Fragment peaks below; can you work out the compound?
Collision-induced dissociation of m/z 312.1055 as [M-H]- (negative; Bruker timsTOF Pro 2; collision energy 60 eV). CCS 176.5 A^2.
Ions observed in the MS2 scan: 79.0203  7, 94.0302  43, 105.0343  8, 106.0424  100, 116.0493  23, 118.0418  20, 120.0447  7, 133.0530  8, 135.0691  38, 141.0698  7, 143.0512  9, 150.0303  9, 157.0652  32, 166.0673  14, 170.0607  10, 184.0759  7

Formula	C15H17F2NO4
Smiles	COc1cc(C(=O)O)ccc1CCNC(=O)C1C(C)C1(F)F
